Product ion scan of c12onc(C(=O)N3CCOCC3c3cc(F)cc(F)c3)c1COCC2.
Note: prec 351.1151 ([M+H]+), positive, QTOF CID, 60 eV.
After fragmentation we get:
strong (>30%): 152.0349 151.0512 110.0608 80.0137 [C4H2NO+] 121.0400 [C6H5N2O+]
medium (5-30%): 68.0134 [C3H2NO+] 93.9922 [C4NO2+] 122.0244
